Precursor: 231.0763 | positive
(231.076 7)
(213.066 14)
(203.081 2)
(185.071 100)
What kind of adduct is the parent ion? [M+H]+
Possible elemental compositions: C10H12F2N2S (+0.4 ppm), C12H10N2O3 (-0.5 ppm), C7H13F3N2OS (-4.5 ppm); 9 CHNOPSFCl formulas within 5 ppm
Write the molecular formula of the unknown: C12H10N2O3
Which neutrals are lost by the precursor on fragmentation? H2O (water) to 213.066, CH2O2 (formic acid (or H2O + CO)) to 185.071
DBE: 9
Predicted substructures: carboxylic acid, benzene ring
Which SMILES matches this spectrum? O=C(O)Cn1nc(-c2ccccc2)ccc1=O
Instrument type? Orbitrap ID-X
CE: NCE 20%
